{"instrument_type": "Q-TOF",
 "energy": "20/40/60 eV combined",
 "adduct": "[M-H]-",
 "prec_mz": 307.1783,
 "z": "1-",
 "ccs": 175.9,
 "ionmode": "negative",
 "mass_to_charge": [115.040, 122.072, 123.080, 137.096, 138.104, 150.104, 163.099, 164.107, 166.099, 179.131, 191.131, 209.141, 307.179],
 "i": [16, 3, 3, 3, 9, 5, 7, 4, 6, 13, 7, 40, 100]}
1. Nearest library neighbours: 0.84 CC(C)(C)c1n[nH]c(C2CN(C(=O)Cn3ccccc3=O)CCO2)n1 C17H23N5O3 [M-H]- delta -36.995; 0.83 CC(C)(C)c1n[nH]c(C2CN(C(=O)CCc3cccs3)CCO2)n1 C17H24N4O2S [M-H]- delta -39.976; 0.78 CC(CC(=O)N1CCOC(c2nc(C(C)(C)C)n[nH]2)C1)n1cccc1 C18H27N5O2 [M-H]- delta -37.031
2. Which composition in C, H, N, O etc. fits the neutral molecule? C15H24N4O3
3. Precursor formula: C15H23N4O3-
4. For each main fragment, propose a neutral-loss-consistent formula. 209.141 C10H17N4O-; 191.131 C10H15N4-; 179.131 C9H15N4-; 166.099 C8H12N3O-; 163.099 C8H11N4-; 150.104 C8H12N3-; 138.104 C7H12N3-; 115.040 C5H7O3-
5. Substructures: amide, morpholine
6. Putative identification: 2-(3-tert-butyl-1H-1,2,4-triazol-5-yl)-4-(oxolane-2-carbonyl)morpholine
7. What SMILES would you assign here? CC(C)(C)c1n[nH]c(C2CN(C(=O)C3CCCO3)CCO2)n1
